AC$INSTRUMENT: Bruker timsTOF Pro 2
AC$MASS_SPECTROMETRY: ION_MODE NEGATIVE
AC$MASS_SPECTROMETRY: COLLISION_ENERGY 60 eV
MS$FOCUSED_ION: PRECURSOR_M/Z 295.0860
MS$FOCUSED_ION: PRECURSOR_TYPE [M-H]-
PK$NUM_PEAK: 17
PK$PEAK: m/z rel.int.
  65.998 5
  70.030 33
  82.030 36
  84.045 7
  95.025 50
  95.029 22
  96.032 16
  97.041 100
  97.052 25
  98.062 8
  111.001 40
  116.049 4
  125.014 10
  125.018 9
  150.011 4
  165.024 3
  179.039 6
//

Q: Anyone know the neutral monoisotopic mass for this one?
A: 296.0928
Q: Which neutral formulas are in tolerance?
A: C7H16F4N4O2S (+0.9 ppm), C14H17ClN2O3 (+1.7 ppm), C13H17N2O4P (+2.3 ppm), C9H17FN4O4S (-7.4 ppm); 42 CHNOPSFCl formulas within 10 ppm
Q: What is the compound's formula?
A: C14H17ClN2O3
Q: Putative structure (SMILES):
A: C(CC(=O)O)N1CCN(Cc2ccc(Cl)cc2)C(=O)C1
Q: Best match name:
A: 3-{4-[(4-chlorophenyl)methyl]-3-oxopiperazin-1-yl}propanoic acid
